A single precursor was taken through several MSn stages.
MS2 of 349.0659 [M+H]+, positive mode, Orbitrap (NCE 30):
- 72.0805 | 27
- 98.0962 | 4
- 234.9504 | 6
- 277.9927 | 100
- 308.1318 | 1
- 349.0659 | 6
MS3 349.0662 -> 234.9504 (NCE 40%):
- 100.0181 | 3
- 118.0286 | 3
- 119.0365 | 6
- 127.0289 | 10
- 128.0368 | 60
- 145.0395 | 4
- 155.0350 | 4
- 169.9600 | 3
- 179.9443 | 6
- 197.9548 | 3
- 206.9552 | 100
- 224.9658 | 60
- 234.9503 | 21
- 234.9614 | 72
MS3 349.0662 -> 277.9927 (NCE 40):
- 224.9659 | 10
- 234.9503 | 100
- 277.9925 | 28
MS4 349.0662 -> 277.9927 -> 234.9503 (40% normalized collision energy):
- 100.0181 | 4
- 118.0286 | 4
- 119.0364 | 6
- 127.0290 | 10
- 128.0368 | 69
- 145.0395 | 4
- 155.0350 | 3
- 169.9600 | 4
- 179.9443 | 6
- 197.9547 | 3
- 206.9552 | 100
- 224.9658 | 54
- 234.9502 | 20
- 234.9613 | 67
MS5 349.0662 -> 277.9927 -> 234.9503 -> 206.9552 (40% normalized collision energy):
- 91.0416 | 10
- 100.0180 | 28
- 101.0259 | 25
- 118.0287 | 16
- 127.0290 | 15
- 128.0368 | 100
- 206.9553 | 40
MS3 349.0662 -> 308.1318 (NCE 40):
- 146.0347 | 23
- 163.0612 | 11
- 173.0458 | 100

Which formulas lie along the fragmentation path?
C15H18BrN4O+ -(C6H14N2)-> C9H4BrN2O+
C15H18BrN4O+ -(C4H9N)-> C11H9BrN3O+ -(C2H5N)-> C9H4BrN2O+ -(CO)-> C8H4BrN2+
{"formula": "C15H17BrN4O", "smiles": "O=C(NCCN1CCCC1)c1cc(Br)c2nccnc2c1"}
